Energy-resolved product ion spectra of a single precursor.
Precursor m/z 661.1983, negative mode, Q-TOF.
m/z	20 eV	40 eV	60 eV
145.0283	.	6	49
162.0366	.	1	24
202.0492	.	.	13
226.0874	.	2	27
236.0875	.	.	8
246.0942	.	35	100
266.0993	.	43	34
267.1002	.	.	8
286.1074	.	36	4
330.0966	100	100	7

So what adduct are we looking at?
[2M-H]-
Dominant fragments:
266.0993 C14H14F2NO2-, 226.0874 C14H12NO2-
Assigned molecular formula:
C15H16F3NO4
Connectivity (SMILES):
O=C(O)CN(C(=O)c1cccc(C(F)(F)F)c1)C1CCOCC1
Record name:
2-[N-(oxan-4-yl)-1-[3-(trifluoromethyl)phenyl]formamido]acetic acid
